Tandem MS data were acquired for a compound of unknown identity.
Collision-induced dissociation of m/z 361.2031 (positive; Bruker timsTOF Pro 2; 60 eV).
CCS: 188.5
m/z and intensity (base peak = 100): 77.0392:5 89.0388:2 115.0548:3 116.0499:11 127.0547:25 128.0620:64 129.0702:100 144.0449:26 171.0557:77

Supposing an [M+H]+ ion, M works out to 361.2031 - 1.0073 = 360.1958 Da.
For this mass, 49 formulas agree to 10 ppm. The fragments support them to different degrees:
C19H25FN4O2 -0.9 ppm, 100%
C22H24N4O +2.3 ppm, 100%
C20H29N2O2P -2.3 ppm, 100%
C21H29ClN2O -2.8 ppm, 100%
Parsimony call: C22H24N4O (+2.3 ppm, RDBE 13) beats C19H25FN4O2, which covers the fragments equally but needs more heteroatom kinds.
With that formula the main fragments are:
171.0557 C10H7N2O+, loss of C12H18N2
129.0702 C10H9+, loss of C12H16N4O
128.0620 C10H8+, loss of C12H17N4O
127.0547 C10H7+, loss of C12H18N4O
77.0392 C6H5+, loss of C16H20N4O; phenyl
Structural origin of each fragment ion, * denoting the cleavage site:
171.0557 *C(=O)c1c[nH]nc1-c1ccccc1
129.0702 *CC1(*)Cc2ccccc2C1
128.0620 *CC1(*)Cc2ccccc2C1
127.0547 *CC1(*)Cc2ccccc2C1
Verdict: CN(C)C1(CNC(=O)c2c[nH]nc2-c2ccccc2)Cc2ccccc2C1 (formula C22H24N4O).
